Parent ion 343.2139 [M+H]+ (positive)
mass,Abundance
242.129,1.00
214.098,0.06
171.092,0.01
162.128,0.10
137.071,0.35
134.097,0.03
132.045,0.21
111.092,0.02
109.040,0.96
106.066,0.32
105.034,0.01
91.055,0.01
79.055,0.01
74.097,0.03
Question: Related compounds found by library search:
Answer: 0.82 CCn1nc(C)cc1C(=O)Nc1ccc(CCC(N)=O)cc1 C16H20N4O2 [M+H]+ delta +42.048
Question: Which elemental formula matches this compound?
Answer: C19H26N4O2
Question: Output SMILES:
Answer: CCN(CC)C(=O)C(NC(=O)c1cc(C)nn1CC)c1ccccc1
Question: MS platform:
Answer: Bruker timsTOF Pro 2
Question: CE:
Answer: 40 eV
Question: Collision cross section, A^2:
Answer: 191.8
